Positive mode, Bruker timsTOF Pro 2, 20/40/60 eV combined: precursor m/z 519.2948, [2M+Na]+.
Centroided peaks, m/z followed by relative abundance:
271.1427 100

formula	C14H20N2O2
